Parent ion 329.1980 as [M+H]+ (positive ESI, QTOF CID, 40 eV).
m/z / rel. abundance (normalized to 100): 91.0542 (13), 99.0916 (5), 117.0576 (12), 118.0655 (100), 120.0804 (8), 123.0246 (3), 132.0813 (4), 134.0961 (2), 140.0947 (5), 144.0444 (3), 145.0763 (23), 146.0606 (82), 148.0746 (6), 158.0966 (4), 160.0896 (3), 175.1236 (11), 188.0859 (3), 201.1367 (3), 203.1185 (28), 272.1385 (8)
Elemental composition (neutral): C18H24N4O2
Enter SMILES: c1(NCc2nc(CC(C)C)no2)cc(C(=O)NC2CC2)ccc1C
